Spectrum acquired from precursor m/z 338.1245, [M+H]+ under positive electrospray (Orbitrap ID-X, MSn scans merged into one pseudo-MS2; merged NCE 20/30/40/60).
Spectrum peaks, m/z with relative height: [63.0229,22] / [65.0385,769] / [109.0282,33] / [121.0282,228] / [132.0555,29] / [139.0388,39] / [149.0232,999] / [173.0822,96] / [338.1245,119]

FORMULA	C17H15N5O3
SMILES	Cn1cc(-c2nccnc2CNC(=O)c2ccc3c(c2)OCO3)cn1
